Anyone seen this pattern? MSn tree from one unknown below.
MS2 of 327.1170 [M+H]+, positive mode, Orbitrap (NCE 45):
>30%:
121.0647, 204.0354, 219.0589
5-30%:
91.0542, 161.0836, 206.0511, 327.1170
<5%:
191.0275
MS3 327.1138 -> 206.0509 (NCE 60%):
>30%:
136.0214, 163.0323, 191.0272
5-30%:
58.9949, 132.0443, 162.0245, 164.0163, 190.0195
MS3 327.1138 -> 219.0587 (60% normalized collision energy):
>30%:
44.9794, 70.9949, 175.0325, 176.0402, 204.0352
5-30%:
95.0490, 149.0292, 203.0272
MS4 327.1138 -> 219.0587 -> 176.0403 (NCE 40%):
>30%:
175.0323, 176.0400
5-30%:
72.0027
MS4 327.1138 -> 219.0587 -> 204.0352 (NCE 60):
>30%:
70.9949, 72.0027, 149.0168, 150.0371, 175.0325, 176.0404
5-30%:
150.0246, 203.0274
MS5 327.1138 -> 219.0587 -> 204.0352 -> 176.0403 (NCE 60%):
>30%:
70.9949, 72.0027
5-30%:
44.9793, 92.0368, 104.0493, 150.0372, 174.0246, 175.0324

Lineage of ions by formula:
C18H19N2O2S+ -(C8H9O)-> C10H10N2OS+
C18H19N2O2S+ -(C7H8O)-> C11H11N2OS+ -(C2H3O)-> C9H8N2S+
C18H19N2O2S+ -(C7H8O)-> C11H11N2OS+ -(CH3)-> C10H8N2OS+ -(CO)-> C9H8N2S+
- Formula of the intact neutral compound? C18H18N2O2S
- Give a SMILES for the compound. COc1ccc(Nc2nc(Cc3cccc(OC)c3)cs2)cc1
